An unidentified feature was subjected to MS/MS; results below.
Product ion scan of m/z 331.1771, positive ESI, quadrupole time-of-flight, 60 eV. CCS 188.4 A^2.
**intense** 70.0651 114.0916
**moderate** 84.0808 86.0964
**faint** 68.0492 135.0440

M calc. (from [M+H]+): 331.1771 - 1.0073 = 330.1698 Da
Candidates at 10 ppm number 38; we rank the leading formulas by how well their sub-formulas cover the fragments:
C10H22N10OS -0.2 ppm, 100%
C14H23FN4O4 -1.5 ppm, 100%
C17H22N4O3 +1.9 ppm, 100%
C15H27N2O4P -3.1 ppm, 100%
Coverage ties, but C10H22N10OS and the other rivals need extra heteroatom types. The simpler C17H22N4O3 is right (+1.9 ppm; RDBE 9).
Product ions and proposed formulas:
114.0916 C6H12NO+, loss of C11H11N3O2
86.0964 C5H12N+, loss of C12H11N3O3
84.0808 C5H10N+, loss of C12H13N3O3
70.0651 C4H8N+, loss of C13H15N3O3
68.0492 C4H6N+, loss of C13H17N3O3
Conclusion: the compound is Cc1ccc(O)c(C(=O)Nc2cnn(CCN3CCOCC3)c2)c1, formula C17H22N4O3.
